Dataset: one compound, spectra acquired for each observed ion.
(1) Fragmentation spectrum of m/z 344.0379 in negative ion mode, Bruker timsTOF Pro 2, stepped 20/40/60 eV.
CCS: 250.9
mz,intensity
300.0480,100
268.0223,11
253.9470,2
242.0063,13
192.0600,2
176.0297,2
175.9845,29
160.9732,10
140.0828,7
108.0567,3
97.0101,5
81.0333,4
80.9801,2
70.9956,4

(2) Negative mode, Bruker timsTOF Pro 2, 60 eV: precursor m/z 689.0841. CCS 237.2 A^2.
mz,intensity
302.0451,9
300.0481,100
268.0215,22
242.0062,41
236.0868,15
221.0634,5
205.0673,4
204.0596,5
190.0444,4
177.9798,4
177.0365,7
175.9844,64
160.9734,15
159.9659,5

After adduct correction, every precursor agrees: 345.0452 from 344.0379 as [M-H]-, 345.0457 from 689.0841 as [2M-H]-.
Q: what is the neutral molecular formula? C12H15N3O5S2. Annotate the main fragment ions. from the [M-H]- precursor, 300.0480 C11H14N3O3S2-, 268.0223 C10H10N3O2S2-, 242.0063 C8H8N3O2S2-, 175.9845 C5H6NO2S2-, 160.9732 C5H5O2S2-. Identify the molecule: 5-{[1-(2-methoxyethyl)-1H-pyrazol-3-yl]sulfamoyl}-3-methylthiophene-2-carboxylic acid. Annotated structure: COCCn1ccc(NS(=O)(=O)c2cc(C)c(C(=O)O)s2)n1.
